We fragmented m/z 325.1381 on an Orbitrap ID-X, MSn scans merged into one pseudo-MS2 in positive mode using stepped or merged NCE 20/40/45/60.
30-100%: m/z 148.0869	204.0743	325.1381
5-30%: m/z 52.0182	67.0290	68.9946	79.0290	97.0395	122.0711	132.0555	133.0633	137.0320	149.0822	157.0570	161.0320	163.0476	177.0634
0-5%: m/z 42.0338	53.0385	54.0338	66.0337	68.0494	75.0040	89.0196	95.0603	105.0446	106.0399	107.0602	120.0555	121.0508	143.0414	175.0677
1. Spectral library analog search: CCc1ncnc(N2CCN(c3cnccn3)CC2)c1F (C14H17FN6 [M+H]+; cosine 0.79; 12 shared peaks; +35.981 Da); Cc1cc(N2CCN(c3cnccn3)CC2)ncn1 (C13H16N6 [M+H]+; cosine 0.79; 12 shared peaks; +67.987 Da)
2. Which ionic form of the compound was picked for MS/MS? [M+H]+
3. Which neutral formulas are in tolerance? C14H15F3N6 (-0.6 ppm), C15H23ClF2O3 (+1.4 ppm), C19H20N2OS (+3.7 ppm); 23 CHNOPSFCl formulas within 5 ppm
4. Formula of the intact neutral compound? C14H15F3N6
5. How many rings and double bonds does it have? 9
6. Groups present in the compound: piperazine; pyrimidine; trifluoromethyl
7. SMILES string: Cc1nc(N2CCN(c3cnccn3)CC2)cc(C(F)(F)F)n1
